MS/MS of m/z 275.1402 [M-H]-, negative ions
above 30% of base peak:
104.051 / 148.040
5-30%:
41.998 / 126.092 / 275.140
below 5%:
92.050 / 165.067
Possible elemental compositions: C15H20N2O3 (+0.3 ppm), C13H22F2N2S (+1.1 ppm), C8H20N8OS (-2.2 ppm), C10H21ClN6O (+3.4 ppm), C9H21N6O2P (+4.0 ppm); 6 CHNOPSFCl formulas within 5 ppm
Based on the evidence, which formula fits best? C15H20N2O3
Can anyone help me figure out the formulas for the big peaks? 148.040 C8H6NO2-; 126.092 C7H12NO-; 104.051 C7H6N-
Substructures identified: carboxylic acid, amide, pyridine
Name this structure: 2-(cyclohexylformamido)-3-(pyridin-2-yl)propanoic acid
Structure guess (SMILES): O=C(NC(Cc1ccccn1)C(=O)O)C1CCCCC1
Instrument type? Orbitrap ID-X, MSn scans merged into one pseudo-MS2
Collision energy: NCE 20/30/40/60 merged
